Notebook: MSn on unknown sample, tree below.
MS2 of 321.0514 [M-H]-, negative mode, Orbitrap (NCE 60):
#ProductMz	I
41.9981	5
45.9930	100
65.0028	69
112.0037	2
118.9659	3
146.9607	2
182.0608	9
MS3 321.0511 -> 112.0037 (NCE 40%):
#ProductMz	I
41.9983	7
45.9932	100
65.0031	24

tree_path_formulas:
C17H9N2O5- -(C13H7NO2)-> C4H2NO3-
- Formula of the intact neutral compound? C17H10N2O5
- Report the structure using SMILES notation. N(C(=O)c1ccc([N+](=O)[O-])o1)c1ccc2c(c1)oc1ccccc12
